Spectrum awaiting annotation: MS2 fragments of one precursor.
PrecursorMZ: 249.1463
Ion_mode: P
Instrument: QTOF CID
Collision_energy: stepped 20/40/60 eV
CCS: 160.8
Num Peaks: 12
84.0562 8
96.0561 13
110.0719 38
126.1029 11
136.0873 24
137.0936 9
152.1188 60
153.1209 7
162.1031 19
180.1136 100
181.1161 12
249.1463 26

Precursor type [M+H]+; M(neutral) = 249.1463 - 1.0073 = 248.1390 Da.
Mass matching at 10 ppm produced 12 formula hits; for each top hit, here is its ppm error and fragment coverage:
C13H19F3O +0.9 ppm, 84%
C11H16N6O +1.9 ppm, 94%
C8H17FN6O2 -2.7 ppm, 86%
C15H20O3 -9.0 ppm, 91%
On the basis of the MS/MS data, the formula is C11H16N6O (+1.9 ppm; 7 rings and double bonds).
Main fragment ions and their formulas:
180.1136 C9H14N3O+, loss of C2H3N3
162.1031 C9H12N3+, loss of C2H5N3O
152.1188 C8H14N3+, loss of C3H3N3O
136.0873 C7H10N3+, loss of C4H7N3O
126.1029 C6H12N3+, loss of C5H5N3O
110.0719 C5H8N3+, loss of C6H9N3O
96.0561 C4H6N3+, loss of C7H11N3O
Fragmentation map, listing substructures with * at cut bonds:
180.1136 *C(C)C(=O)Nc1cc(C(C)C)n[nH]1
126.1029 *Nc1cc(C(C)C)n[nH]1
96.0561 *C(C)n1cncn1
Confirmed: C(=O)(Nc1cc(C(C)C)n[nH]1)C(C)n1cncn1 (C11H16N6O).
Caveat: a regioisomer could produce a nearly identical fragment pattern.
